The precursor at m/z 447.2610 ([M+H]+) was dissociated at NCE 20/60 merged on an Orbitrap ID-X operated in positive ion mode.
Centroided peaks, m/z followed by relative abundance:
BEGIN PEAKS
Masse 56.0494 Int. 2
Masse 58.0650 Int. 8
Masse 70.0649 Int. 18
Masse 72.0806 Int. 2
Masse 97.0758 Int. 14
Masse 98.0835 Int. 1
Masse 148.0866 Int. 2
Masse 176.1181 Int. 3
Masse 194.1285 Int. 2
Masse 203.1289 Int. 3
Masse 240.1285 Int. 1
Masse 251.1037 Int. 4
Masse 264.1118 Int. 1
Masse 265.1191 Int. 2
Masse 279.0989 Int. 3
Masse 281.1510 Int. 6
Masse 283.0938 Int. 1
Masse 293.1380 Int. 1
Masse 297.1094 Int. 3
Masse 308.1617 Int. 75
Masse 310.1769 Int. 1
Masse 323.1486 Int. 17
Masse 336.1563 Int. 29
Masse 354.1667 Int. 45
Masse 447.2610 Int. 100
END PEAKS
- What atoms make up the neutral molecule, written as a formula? C24H30N8O
- 2D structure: CN1CCN(c2ccc(Nc3ncc4cc5n(c4n3)C3(CCCCC3)CNC5=O)nc2)CC1
- Compound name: Trilaciclib
